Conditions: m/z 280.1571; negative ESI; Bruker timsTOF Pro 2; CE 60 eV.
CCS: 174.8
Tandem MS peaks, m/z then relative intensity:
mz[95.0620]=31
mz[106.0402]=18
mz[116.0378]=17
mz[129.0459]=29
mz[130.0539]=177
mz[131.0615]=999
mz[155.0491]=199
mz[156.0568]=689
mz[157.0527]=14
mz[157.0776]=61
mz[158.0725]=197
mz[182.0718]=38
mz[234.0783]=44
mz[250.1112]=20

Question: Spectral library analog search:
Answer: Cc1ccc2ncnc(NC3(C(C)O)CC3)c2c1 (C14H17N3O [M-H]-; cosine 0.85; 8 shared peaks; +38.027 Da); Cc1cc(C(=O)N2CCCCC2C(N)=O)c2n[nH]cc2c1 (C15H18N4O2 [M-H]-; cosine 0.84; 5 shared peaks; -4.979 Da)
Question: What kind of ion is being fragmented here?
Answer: [M-H]-
Question: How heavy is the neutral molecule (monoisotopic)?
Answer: 281.1640
Question: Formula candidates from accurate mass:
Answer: C16H19N5 (+1.2 ppm), C12H24FNO5 (+1.9 ppm), C13H25F2NOS (+6.7 ppm); 14 CHNOPSFCl formulas within 10 ppm
Question: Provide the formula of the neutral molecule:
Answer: C16H19N5
Question: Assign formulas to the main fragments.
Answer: 158.0725 C9H8N3-; 157.0776 C10H9N2-; 156.0568 C9H6N3-; 131.0615 C8H7N2-; 130.0539 C8H6N2-; 95.0620 C5H7N2-
Question: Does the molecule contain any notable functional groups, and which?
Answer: benzene ring; pyrazole; pyrimidine
Question: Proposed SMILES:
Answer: Cc1ccc2ncnc(NC(C)c3cn(C)nc3C)c2c1
Question: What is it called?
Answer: N-[1-(1,3-dimethyl-1H-pyrazol-4-yl)ethyl]-6-methylquinazolin-4-amine
